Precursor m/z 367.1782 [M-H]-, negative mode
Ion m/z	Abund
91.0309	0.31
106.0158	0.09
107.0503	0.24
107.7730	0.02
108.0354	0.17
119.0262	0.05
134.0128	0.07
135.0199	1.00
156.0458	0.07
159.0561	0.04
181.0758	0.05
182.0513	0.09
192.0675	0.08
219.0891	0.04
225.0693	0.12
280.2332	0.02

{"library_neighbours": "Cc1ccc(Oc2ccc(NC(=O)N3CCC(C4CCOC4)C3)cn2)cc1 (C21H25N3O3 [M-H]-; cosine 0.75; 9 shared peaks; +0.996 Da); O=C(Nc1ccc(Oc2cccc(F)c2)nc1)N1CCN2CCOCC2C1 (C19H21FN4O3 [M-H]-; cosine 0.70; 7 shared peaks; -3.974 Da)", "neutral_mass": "368.1848", "formula": "C20H24N4O3", "precursor_ion": "C20H23N4O3-", "fragments": "135.0199 C6H3N2O2-, 107.0503 C7H7O-, 91.0309 C5H3N2-", "rdbe": "11", "smiles": "Cc1ccc(Oc2ccc(NC(=O)N3CCN4CCOCC4C3)cn2)cc1", "name": "N-[6-(4-methylphenoxy)pyridin-3-yl]-octahydropyrazino[2,1-c][1,4]oxazine-8-carboxamide", "instrument": "Bruker timsTOF Pro 2", "collision_energy": "60 eV", "ccs": "213.6"}
